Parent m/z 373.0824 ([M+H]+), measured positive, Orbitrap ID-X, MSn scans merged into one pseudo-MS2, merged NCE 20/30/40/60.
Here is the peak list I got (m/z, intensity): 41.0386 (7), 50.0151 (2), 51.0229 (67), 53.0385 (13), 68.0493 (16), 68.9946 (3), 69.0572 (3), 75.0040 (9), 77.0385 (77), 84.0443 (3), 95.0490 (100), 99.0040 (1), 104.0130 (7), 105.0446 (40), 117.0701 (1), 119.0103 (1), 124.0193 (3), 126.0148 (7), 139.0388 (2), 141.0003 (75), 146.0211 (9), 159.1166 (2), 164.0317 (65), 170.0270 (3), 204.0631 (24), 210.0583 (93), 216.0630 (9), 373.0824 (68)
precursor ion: C16H16F3N2O3S+
diagnostic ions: 77.0385 = phenyl
formula: C16H15F3N2O3S
smiles: N1(S(=O)(=O)c2ccccc2)CCC(Oc2cc(C(F)(F)F)ccn2)C1
